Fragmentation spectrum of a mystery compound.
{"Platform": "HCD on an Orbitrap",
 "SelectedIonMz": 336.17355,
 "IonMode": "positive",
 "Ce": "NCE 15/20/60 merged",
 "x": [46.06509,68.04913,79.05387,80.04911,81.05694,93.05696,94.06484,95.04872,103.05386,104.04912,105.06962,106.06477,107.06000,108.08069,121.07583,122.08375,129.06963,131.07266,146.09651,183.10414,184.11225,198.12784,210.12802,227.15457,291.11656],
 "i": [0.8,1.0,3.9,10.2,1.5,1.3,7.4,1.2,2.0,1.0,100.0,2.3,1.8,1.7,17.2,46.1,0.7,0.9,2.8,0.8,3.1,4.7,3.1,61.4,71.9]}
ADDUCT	[M+H]+
NEUTRAL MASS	335.1667
FORMULA	C17H25N3O2S
RDBE	7
SMILES	Cc1cccc(CS(=O)(=O)NCC(c2cccn2C)N(C)C)c1
